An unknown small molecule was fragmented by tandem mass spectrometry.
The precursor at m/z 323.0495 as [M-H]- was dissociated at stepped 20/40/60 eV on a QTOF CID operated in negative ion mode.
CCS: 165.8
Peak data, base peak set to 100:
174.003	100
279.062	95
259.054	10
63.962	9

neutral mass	324.0580
precursor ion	C14H12FN2O4S-
fragments	279.062 C13H12FN2O2S-; 259.054 C13H11N2O2S-; 174.003 C6H5FNO2S-; 63.962 O2S-
neutral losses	CO2 (carbon dioxide) to 279.062
formula	C14H13FN2O4S
rdbe	9
groups	carboxylic acid; sulfonamide; benzene ring; pyridine; aryl fluoride
name	2-fluoro-5-{[1-(pyridin-2-yl)ethyl]sulfamoyl}benzoic acid
smiles	CC(NS(=O)(=O)c1ccc(F)c(C(=O)O)c1)c1ccccn1
